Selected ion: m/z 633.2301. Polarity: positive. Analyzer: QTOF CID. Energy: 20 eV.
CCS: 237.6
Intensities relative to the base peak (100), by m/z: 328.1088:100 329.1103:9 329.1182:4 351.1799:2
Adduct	[2M+Na]+
Formula	C15H19N3O2S
Fragments	328.1088 C15H19N3NaO2S+
